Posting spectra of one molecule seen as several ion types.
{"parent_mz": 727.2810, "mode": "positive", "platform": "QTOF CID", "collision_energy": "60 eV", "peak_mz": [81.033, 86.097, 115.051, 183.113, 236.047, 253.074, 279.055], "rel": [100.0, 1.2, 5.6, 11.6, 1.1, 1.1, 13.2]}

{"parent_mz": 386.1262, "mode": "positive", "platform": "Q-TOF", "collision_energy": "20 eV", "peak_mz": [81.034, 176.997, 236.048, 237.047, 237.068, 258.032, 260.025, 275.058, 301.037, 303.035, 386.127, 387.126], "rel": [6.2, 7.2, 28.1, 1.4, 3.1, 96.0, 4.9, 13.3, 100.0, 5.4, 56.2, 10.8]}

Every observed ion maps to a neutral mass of 363.1369 from 727.2810 as [2M+H]+, 363.1370 from 386.1262 as [M+Na]+.
Q: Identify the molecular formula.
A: C16H21N5O3S
Q: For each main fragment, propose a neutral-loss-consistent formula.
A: from the [M+Na]+ precursor, 301.037 C11H10N4NaO3S+, 275.058 C10H12N4NaO2S+, 258.032 C10H9N3NaO2S+, 236.048 C10H10N3O2S+, 81.034 C5H5O+
Q: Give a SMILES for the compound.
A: n1cn(Cc2ccco2)c(SC(C)C(=O)NC(=O)NC2CCCC2)n1
